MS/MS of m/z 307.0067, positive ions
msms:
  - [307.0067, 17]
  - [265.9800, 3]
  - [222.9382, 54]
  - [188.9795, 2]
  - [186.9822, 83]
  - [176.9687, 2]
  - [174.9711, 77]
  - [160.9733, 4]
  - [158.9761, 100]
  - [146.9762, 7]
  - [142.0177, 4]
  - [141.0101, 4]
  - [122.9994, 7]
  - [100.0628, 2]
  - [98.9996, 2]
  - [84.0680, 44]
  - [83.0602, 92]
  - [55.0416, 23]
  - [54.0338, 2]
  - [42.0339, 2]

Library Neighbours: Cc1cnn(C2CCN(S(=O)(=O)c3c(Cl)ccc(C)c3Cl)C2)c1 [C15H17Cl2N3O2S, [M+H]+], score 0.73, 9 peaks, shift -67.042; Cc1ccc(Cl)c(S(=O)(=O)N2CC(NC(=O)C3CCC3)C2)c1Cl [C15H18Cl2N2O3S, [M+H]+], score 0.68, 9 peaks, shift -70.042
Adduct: [M+H]+
Neutral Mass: 305.9997
Candidate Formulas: C11H12Cl2N2O2S (-0.8 ppm), C19H8Cl2 (-2.9 ppm), C13H5F2N2O3P (-3.8 ppm), C9H10F4O3S2 (-4.3 ppm), C9H10N2O6S2 (+4.6 ppm); 37 CHNOPSFCl formulas within 5 ppm
Formula: C11H12Cl2N2O2S
Smiles: CC1=NCCN1S(=O)(=O)c1cc(C)c(Cl)cc1Cl
Instrument: Orbitrap ID-X
Collision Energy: NCE 45%
